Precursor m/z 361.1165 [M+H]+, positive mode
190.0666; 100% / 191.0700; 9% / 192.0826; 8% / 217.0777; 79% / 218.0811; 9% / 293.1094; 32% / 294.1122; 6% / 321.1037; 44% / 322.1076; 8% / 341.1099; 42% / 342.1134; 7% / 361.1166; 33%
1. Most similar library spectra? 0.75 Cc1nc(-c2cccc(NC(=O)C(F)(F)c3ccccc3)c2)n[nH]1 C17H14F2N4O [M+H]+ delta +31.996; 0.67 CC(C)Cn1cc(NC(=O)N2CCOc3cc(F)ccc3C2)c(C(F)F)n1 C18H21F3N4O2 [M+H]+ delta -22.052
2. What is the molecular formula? C19H15F3N2O2
3. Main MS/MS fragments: 321.1037 C19H14FN2O2+, 217.0777 C12H10FN2O+, 190.0666 C11H9FNO+
4. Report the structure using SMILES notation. O=C(NCCc1coc(-c2ccc(F)cc2)n1)C(F)(F)c1ccccc1
5. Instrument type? Bruker timsTOF Pro 2
6. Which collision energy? 20 eV
7. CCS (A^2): 178.2
